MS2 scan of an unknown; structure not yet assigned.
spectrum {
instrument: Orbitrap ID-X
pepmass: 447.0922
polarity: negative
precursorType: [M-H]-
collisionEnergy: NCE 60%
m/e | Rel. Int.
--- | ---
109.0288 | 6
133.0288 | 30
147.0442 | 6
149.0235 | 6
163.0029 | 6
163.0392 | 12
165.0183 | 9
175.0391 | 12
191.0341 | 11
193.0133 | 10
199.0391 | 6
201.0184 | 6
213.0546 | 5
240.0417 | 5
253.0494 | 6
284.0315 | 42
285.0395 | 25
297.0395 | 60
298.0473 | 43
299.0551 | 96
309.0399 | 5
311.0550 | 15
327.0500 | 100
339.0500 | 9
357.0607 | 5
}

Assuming [M-H]-, subtracting the adduct gives 447.0922 + 1.0073 = 448.0995 Da for the neutral.
174 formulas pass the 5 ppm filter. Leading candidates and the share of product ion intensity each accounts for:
C18H12N10O5 +0.6 ppm, 100%
C22H21FO7S +0.6 ppm, 99%
C15H21FN6O5S2 -0.9 ppm, 99%
C14H17FN6O10 +1.0 ppm, 100%
C21H20O11 -2.4 ppm, 100%
Tied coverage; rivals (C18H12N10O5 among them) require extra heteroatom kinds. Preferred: C21H20O11, -2.4 ppm, RDBE 12.
Fragment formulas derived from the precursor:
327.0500 C17H11O7-, loss of C4H8O4
299.0551 C16H11O6-, loss of C5H8O5
298.0473 C16H10O6-, loss of C5H9O5
297.0395 C16H9O6-, loss of C5H10O5
285.0395 C15H9O6-, loss of an anhydrohexose (C6H10O5)
284.0315 C15H8O6-, loss of C6H11O5
133.0288 C8H5O2-, loss of C13H14O9
Likely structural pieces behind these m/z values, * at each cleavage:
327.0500 *C(O)C(*)c1c(O)cc(O)c2c(=O)cc(-c3ccc(O)c(O)c3)oc12
299.0551 *C(*)c1c(O)cc(O)c2c(=O)cc(-c3ccc(O)c(O)c3)oc12
298.0473 *C(*)c1c(O)cc(O)c2c(=O)cc(-c3ccc(O)c(O)c3)oc12
297.0395 *C(*)c1c(O)cc(O)c2c(=O)cc(-c3ccc(O)c(O)c3)oc12
Structure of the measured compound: Orientin, C21H20O11, O=c1cc(-c2ccc(O)c(O)c2)oc2c(C3OC(CO)C(O)C(O)C3O)c(O)cc(O)c12.
NPClassifier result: Shikimates and Phenylpropanoids > Flavonoids > Flavones
Which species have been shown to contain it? Passiflora incarnata, Vitex polygama, Trollius chinensis and 90 more
